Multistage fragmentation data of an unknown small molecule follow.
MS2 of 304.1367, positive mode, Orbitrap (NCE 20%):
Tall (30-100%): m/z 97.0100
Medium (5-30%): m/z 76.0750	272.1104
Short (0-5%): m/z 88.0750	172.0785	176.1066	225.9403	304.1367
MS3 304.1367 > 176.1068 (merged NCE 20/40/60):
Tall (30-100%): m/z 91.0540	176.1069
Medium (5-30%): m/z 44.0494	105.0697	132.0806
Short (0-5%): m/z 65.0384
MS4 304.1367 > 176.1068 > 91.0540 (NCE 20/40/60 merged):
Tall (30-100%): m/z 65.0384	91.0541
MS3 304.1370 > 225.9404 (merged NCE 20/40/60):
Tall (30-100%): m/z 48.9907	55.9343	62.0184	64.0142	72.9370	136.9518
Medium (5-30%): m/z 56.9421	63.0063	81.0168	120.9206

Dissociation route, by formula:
C17H22NO2S+ -(C6H8OS)-> C11H14NO+ -(C4H7NO)-> C7H7+
- Which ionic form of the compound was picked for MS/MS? [M+H]+
- Give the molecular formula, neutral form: C17H21NO2S
- What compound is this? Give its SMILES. c1ccccc1CCC(=O)N(CCOC)Cc1ccsc1
